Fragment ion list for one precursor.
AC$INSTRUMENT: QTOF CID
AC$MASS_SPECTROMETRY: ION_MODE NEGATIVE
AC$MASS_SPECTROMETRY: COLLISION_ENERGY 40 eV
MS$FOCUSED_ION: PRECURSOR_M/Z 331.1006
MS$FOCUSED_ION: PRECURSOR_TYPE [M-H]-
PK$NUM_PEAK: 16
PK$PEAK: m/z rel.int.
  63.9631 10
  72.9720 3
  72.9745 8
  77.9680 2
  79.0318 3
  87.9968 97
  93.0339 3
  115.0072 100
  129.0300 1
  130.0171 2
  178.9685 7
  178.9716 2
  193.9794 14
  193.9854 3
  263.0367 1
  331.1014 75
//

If [M-H]- is correct, the neutral compound is 331.1006 + 1.0073 = 332.1079 Da.
Mass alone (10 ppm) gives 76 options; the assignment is C13H21ClN4O2S, error +1.5 ppm, RDBE 5.
Diagnostic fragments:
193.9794 C4H5ClN3O2S-, loss of C9H15N
178.9685 C4H4ClN2O2S-, loss of C9H16N2
115.0072 C4H4ClN2-, loss of C9H16N2O2S
63.9631 O2S-, loss of C13H20ClN4
Bond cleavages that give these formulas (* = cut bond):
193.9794 *NS(=O)(=O)c1c(Cl)cnn1C
178.9685 *S(=O)(=O)c1c(Cl)cnn1C
115.0072 *c1c(Cl)cnn1C
The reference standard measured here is 4-chloro-N-(1-cyclopentylpyrrolidin-3-yl)-1-methyl-1H-pyrazole-5-sulfonamide, C13H21ClN4O2S, S(=O)(=O)(NC1CCN(C2CCCC2)C1)c1c(Cl)cnn1C.
